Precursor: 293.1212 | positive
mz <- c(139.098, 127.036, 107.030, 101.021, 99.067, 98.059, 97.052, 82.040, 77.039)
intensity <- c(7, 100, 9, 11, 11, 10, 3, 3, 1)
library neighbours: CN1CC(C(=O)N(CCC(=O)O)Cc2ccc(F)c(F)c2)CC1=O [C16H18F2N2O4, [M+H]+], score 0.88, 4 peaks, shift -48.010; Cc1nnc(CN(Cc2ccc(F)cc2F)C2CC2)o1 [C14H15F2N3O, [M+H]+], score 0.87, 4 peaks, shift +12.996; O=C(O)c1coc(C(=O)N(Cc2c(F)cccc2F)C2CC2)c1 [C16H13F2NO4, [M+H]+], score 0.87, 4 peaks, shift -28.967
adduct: [M+H]+
neutral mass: 292.1136
formula: C14H14F2N4O
fragments: 139.098 C6H11N4+, 127.036 C7H5F2+, 99.067 C3H7N4+
groups: amide, benzene ring, aryl fluoride
smiles: N(C(=O)Cc1ccc(F)cc1F)c1nnc(C)n1C1CC1
name: N-(4-cyclopropyl-5-methyl-4H-1,2,4-triazol-3-yl)-2-(2,4-difluorophenyl)acetamide
instrument: Bruker timsTOF Pro 2
collision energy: 60 eV
ccs: 160.5
